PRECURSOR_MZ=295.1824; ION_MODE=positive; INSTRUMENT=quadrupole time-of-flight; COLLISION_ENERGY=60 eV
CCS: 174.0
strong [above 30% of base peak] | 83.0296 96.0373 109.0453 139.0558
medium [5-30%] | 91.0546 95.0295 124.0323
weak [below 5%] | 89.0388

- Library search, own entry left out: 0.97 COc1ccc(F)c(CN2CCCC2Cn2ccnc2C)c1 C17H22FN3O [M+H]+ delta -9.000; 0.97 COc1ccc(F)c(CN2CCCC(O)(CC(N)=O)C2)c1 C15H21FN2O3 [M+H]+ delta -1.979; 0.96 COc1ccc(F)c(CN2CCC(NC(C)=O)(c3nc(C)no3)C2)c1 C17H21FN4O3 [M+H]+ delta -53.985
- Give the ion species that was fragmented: [M+H]+
- Candidate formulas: C18H27ClO (+0.3 ppm), C16H23FN2O2 (+2.6 ppm), C11H26N4O3S (+8.7 ppm); 14 CHNOPSFCl formulas within 10 ppm
- Anyone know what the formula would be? C16H23FN2O2
- State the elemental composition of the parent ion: C16H24FN2O2+
- Can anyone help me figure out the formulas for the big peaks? 139.0558 C8H8FO+, 124.0323 C7H5FO+, 109.0453 C7H6F+, 96.0373 C6H5F+, 95.0295 C6H4F+, 91.0546 C7H7+, 89.0388 C7H5+, 83.0296 C5H4F+
- Substructure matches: methoxy; urea; benzene ring; aryl fluoride
- Compound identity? 3-[(3-fluoro-5-methoxyphenyl)methyl]-1-(3-methylcyclohexyl)urea
- Can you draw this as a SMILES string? COc1cc(F)cc(CNC(=O)NC2CCCC(C)C2)c1
